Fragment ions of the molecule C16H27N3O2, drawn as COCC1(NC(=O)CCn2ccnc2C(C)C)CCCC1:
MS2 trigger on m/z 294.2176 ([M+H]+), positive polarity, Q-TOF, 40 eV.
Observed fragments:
strong (>30%): 72.0448 [C3H6NO+] 81.0703 [C6H9+] 111.0919 [C6H11N2+]
medium (5-30%): 79.0544 [C6H7+] 113.0964 [C7H13O+] 182.1289 [C9H16N3O+] 294.2179 [C16H28N3O2+]
weak (<5%): 83.0860 [C6H11+] 96.0682 [C5H8N2+] 184.1334 [C10H18NO2+]
